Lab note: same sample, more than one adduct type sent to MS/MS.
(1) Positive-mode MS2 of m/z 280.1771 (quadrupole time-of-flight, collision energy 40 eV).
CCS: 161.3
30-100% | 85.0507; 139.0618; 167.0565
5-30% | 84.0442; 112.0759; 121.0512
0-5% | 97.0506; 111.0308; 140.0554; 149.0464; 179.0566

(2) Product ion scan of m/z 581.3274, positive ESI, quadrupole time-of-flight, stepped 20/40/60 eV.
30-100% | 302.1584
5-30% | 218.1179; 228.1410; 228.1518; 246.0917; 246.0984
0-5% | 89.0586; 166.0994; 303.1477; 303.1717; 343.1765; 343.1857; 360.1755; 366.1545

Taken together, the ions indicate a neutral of 279.1698 from 280.1771 as [M+H]+; 279.1691 from 581.3274 as [2M+Na]+.
1. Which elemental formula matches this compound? C13H21N5O2
2. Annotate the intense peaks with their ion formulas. from the [M+H]+ precursor, 167.0565 C6H7N4O2+, 139.0618 C5H7N4O+, 121.0512 C5H5N4+, 112.0759 C6H10NO+, 85.0507 C2H5N4+
3. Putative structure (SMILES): CCN1CC(C(=O)Nc2ncnn2C(C)(C)C)CC1=O
